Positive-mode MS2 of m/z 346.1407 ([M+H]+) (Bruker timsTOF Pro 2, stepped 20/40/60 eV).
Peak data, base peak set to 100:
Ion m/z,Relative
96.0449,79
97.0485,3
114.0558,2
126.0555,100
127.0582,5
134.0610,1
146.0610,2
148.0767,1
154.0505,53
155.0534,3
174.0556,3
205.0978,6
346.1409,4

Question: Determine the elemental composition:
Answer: C17H19N3O5
Question: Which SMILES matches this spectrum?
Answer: CNC(=O)C1CN(C(=O)COCc2cc(C)on2)c2ccccc2O1
